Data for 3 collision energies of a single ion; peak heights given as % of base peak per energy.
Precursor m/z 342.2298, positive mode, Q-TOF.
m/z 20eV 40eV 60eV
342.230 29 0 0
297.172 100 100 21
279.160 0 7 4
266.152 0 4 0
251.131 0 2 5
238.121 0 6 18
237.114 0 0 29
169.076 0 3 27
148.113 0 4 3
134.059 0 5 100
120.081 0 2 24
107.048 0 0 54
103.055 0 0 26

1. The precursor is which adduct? [M+H]+
2. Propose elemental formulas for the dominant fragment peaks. 297.172 C17H21N4O+, 237.114 C14H13N4+, 120.081 C8H10N+, 103.055 C8H7+
3. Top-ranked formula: C19H27N5O
4. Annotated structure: CN(C)C(CNc1cc(N2CCCC2CO)ncn1)c1ccccc1
